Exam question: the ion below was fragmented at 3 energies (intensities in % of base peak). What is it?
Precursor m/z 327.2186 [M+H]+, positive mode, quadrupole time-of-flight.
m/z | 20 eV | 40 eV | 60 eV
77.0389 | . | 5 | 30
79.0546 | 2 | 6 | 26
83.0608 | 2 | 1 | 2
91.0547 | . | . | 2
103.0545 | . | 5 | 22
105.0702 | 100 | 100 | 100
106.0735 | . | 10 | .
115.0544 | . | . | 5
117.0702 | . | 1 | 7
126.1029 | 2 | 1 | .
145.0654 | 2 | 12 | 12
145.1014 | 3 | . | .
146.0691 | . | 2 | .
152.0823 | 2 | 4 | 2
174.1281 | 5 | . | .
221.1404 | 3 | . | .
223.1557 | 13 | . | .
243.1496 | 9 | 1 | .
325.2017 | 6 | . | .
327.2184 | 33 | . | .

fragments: 223.1557 C11H19N4O+, 145.0654 C10H9O+, 105.0702 C8H9+, 103.0545 C8H7+, 79.0546 C6H7+, 77.0389 C6H5+
formula: C19H26N4O
smiles: Cc1ccc(CN(CC(=O)Nc2c(C)nn(C)c2C)C2CC2)cc1
